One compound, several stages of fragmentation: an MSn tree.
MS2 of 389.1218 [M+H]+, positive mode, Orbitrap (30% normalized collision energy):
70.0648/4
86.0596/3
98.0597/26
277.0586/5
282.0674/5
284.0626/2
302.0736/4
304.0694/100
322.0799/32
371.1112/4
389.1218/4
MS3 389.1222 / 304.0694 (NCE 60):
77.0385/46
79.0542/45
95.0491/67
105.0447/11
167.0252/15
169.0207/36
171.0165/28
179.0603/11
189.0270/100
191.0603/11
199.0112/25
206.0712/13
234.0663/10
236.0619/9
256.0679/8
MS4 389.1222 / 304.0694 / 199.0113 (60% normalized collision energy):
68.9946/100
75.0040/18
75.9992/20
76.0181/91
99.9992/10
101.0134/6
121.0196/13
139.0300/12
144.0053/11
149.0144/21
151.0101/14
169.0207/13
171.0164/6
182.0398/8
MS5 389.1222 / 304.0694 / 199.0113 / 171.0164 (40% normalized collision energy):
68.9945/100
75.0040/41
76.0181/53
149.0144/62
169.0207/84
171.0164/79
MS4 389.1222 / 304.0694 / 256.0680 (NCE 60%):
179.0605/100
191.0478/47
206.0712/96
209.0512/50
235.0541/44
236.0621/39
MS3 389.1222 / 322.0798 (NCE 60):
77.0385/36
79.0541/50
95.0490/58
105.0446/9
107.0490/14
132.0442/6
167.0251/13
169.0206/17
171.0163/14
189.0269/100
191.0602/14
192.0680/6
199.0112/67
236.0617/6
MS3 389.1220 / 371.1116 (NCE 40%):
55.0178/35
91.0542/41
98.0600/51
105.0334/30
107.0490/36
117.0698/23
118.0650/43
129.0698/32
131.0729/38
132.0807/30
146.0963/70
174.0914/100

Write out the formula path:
C19H16F3N4O2+, minus C4H7NO gives C15H9F3N3O+, minus C7H7N gives C8H2F3N2O+, minus CO gives C7H2F3N2+
C19H16F3N4O2+, minus C4H7NO gives C15H9F3N3O+, minus CHFO gives C14H8F2N3+
C19H16F3N4O2+, minus C4H5N gives C15H11F3N3O2+
C19H16F3N4O2+, minus H2O gives C19H14F3N4O+
FORMULA: C19H15F3N4O2
SMILES: n1cc(C(=O)Nc2cccc(CN3CCCC3=O)c2)cc(C#N)c1C(F)(F)F
